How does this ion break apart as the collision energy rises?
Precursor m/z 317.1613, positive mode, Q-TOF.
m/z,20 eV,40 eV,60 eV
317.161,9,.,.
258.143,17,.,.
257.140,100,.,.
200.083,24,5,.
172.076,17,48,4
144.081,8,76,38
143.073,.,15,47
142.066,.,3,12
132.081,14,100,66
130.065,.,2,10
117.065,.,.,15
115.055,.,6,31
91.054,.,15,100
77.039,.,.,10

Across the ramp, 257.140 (C14H17N4O+) is the base peak at the low end and 91.054 (C7H7+) at the high end.
adduct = [M+H]+
fragments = 257.140 C14H17N4O+; 200.083 C11H10N3O+; 91.054 C7H7+; 77.039 C6H5+
formula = C16H20N4O3
smiles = COC(=O)C(C)(C)NC(=O)c1nnn(-c2ccc(C)cc2)c1C
